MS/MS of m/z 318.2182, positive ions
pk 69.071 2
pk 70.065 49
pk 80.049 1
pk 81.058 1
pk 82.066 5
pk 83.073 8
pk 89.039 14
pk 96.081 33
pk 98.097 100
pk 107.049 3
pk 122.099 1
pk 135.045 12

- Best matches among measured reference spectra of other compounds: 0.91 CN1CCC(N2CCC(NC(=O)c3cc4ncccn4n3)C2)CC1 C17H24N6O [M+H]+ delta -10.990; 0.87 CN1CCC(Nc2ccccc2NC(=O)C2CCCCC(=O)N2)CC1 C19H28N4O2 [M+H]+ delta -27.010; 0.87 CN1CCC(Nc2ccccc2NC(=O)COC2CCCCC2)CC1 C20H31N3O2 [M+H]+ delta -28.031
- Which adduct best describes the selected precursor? [M+H]+
- Monoisotopic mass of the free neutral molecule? 317.2103
- Deduce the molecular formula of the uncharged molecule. C18H27N3O2
- Translate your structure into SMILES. CN1CCC(N2CCC(NC(=O)c3cccc(CO)c3)C2)CC1
- Known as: 3-(hydroxymethyl)-N-[1-(1-methylpiperidin-4-yl)pyrrolidin-3-yl]benzamide
- MS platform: Bruker timsTOF Pro 2
- Collision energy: 60 eV
- Collision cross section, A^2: 181.6
